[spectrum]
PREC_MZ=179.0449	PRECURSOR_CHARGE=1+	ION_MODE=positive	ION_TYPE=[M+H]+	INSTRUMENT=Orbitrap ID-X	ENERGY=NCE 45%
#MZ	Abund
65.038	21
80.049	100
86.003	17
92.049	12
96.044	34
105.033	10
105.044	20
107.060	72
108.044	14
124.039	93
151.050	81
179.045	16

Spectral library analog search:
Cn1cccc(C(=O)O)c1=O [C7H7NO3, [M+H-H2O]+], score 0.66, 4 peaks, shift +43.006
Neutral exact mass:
178.0378
Which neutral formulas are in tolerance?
C6H8F2N2S (0.0 ppm), C8H6N2O3 (-1.2 ppm)
Molecular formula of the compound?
C8H6N2O3
Identify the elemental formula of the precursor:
C8H7N2O3+
Any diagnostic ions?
105.033 = benzoyl
Annotation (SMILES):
O=C(O)c1ccc2[nH][nH]c(=O)c2c1
